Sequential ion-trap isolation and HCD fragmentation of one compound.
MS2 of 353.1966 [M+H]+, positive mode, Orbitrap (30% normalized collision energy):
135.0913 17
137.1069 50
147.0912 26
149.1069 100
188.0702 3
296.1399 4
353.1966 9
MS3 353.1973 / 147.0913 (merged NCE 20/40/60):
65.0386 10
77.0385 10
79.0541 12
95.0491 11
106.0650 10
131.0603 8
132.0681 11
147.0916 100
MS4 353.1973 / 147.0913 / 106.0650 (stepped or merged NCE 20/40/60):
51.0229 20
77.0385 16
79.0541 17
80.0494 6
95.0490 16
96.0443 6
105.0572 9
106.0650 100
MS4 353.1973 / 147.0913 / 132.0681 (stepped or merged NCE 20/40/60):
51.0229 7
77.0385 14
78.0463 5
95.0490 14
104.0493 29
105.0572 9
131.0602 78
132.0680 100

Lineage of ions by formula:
C20H25N4O2+, minus C11H14N2O2 gives C9H11N2+, minus C2H3N gives C7H8N+
C20H25N4O2+, minus C11H14N2O2 gives C9H11N2+, minus CH3 gives C8H8N2+
Which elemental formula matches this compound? C20H24N4O2. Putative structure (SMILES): n1c2c(c(CNC(=O)c3cccc(C(=O)NC4CC4)c3)n1C)CCCC2.
